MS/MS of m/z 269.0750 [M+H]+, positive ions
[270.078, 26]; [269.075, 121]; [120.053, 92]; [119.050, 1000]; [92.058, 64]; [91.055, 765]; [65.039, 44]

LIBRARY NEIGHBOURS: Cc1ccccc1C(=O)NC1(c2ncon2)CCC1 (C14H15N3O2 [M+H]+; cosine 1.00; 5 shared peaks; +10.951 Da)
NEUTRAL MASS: 268.0670
FORMULA: C15H12N2OS
FRAGMENTS: 119.050 C8H7O+; 91.055 C7H7+
GROUPS: amide, benzene ring, thiazole
SMILES: Cc1cccc(C(=O)Nc2nc3ccccc3s2)c1
NAME: N-(1,3-benzothiazol-2-yl)-3-methylbenzamide
INSTRUMENT: Bruker timsTOF Pro 2
COLLISION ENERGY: stepped 20/40/60 eV
CCS: 161.6
